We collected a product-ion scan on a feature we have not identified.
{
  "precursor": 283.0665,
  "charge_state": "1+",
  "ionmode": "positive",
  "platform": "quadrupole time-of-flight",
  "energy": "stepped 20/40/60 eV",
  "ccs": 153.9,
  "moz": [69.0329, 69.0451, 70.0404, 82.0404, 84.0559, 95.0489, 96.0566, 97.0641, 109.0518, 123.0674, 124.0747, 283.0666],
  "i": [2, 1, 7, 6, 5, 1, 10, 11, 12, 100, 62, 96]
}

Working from [M+H]+: M = 283.0665 - 1.0073 = 282.0592 Da.
Exam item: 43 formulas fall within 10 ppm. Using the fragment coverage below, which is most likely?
C11H11FN4O2S +1.9 ppm, 100%
C10H10N4O6 -2.9 ppm, 100%
C6H6F4N8O -3.0 ppm, 100%
C8H10ClF3N6 -5.4 ppm, 100%
Fragment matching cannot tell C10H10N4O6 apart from C11H11FN4O2S; the correct formula is C11H11FN4O2S (+1.9 ppm, RDBE 8).
Reading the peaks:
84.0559 C3H6N3+, loss of C8H6FNO2S
82.0404 C3H4N3+, loss of C8H8FNO2S
70.0404 C2H4N3+, loss of C9H8FNO2S
Correct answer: O=S(=O)(c1ccc(F)cc1)N1CCCn2ncnc21 with formula C11H11FN4O2S
